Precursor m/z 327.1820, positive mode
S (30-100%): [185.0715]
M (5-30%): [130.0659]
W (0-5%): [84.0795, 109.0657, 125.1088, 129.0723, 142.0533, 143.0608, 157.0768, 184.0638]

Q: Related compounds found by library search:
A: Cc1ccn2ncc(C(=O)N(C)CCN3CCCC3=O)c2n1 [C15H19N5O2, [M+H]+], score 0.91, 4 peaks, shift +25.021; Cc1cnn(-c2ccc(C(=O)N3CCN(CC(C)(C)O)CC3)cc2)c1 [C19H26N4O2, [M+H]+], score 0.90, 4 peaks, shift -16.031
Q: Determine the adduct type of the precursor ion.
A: [M+H]+
Q: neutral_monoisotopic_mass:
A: 326.1743
Q: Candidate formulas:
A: C10H24ClFN8O (+0.5 ppm), C18H22N4O2 (+1.4 ppm), C13H28FN2O4P (-7.2 ppm); 34 CHNOPSFCl formulas within 10 ppm
Q: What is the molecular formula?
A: C18H22N4O2
Q: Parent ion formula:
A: C18H23N4O2+
Q: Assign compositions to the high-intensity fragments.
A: 185.0715 C11H9N2O+, 157.0768 C10H9N2+
Q: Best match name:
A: N-(2,2-dimethyl-6-oxopiperidin-3-yl)-1-(2-methylphenyl)-1H-pyrazole-4-carboxamide
Q: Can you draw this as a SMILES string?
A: Cc1ccccc1-n1cc(C(=O)NC2CCC(=O)NC2(C)C)cn1
Q: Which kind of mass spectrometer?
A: Bruker timsTOF Pro 2
Q: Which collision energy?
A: 40 eV
Q: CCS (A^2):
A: 187.6
